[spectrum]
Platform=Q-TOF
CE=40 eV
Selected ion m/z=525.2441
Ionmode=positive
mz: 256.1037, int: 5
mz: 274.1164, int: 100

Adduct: [2M+Na]+
Formula: C12H17N3O3
